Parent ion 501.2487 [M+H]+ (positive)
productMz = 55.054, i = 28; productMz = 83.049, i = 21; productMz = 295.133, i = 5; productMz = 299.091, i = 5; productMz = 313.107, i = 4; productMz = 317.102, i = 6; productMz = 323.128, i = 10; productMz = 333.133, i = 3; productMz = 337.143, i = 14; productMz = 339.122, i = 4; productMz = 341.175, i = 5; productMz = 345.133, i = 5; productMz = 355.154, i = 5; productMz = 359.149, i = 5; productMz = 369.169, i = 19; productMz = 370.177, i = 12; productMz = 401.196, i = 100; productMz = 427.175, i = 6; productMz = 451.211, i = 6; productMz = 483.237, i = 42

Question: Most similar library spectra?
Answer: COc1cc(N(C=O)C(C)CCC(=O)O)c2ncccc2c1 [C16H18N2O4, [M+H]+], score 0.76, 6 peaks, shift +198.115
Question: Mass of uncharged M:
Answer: 500.2410
Question: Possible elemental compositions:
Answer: C24H32F4N4O3 (+0.7 ppm), C28H36O8 (+0.8 ppm), C16H31F3N10O5 (-3.3 ppm), C22H38ClN6O3P (-3.5 ppm), C22H32ClF3N8 (+4.7 ppm); 114 CHNOPSFCl formulas within 5 ppm
Question: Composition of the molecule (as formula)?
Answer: C28H36O8
Question: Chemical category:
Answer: Tannins
Question: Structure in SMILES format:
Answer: CC=C(C)C(=O)Oc1c(OC)c(OC)cc2c1-c1c(cc(OC)c(OC)c1OC)CC(C)(O)C(C)C2
Question: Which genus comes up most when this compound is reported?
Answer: Schisandra
Question: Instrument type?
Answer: Orbitrap ID-X, MSn scans merged into one pseudo-MS2
Question: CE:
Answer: merged NCE 15/20/40/60
